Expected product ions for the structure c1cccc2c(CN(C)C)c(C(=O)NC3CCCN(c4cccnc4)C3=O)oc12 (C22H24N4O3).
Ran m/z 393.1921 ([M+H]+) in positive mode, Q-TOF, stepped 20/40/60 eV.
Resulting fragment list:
[
105.046  4
107.062  4
131.051  6
145.077  2
147.093  79
159.045  19
175.088  3
202.087  3
330.125  4
348.136  24
393.194  100
]
Ion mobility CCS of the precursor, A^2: 191.7
